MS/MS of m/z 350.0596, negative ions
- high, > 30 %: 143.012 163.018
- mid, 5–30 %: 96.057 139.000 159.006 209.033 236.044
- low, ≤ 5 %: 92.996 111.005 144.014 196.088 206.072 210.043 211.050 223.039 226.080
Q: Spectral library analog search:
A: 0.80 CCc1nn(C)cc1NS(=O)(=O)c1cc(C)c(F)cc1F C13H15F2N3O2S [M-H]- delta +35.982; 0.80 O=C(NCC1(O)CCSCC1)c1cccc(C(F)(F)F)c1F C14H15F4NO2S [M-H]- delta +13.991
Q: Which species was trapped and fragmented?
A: [M-H]-
Q: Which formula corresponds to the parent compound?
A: C13H13F4N3O2S
Q: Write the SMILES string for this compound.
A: C(C)n1ncc(C)c1NS(=O)(=O)c1ccc(C(F)(F)F)cc1F
Q: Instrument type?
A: Bruker timsTOF Pro 2
Q: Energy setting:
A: 60 eV
Q: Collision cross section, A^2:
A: 167.4
